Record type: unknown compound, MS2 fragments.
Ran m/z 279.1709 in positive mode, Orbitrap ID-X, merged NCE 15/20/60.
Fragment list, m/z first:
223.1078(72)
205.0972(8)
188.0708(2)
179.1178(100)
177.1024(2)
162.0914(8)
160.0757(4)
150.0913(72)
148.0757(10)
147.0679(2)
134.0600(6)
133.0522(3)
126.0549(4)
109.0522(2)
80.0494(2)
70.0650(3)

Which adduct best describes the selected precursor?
[M+H]+
Q: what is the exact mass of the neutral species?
278.1630
Ion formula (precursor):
C15H23N2O3+
Which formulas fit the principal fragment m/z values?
223.1078 C11H15N2O3+, 205.0972 C11H13N2O2+, 179.1178 C10H15N2O+, 162.0914 C10H12NO+, 150.0913 C9H12NO+, 148.0757 C9H10NO+, 134.0600 C8H8NO+, 126.0549 C6H8NO2+
What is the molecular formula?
C15H22N2O3
Note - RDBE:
6
Propose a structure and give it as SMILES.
C1C(c2cccc(=O)[nH]2)CCCN1C(=O)OC(C)(C)C
